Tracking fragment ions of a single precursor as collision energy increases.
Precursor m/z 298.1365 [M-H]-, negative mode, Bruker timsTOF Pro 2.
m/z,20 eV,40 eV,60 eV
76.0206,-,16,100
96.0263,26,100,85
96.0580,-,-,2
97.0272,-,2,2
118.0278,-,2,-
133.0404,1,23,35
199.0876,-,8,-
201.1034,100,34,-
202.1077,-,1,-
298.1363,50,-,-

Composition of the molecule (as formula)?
C17H18FN3O
Please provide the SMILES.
c1(NC2CCCC2)cccc(NC(=O)c2ccncc2F)c1
